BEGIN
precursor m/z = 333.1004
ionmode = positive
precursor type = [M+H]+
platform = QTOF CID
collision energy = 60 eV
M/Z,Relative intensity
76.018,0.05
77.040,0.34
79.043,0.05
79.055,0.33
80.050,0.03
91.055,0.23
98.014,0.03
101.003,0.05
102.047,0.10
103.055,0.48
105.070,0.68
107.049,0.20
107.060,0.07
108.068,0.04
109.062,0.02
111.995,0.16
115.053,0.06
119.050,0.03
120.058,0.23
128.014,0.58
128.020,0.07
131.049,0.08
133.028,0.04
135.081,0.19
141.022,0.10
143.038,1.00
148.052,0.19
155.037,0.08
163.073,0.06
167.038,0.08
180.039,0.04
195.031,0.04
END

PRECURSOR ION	C17H18ClN2O3+
FORMULA	C17H17ClN2O3
SMILES	COc1ccc2c(c1)CC(C(=O)N(C)c1ccc(Cl)cn1)CO2
